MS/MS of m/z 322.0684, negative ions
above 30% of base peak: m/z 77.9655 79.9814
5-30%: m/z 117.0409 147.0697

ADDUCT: [M-H]-
CANDIDATE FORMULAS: C11H15F2N3O4S (+1.7 ppm), C7H20ClFN5O2PS (+2.7 ppm), C8H13F4N3O6 (+5.0 ppm), C13H22ClNO2S2 (-7.3 ppm); 76 CHNOPSFCl formulas within 10 ppm
FORMULA: C11H15F2N3O4S
RDBE: 5
GROUPS: amide, secondary amine, sulfonamide, piperidine, furan
SMILES: Cc1oc(C(=O)NC2CNCCC2(F)F)cc1S(N)(=O)=O
INSTRUMENT: Bruker timsTOF Pro 2
COLLISION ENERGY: 60 eV
CCS: 177.8
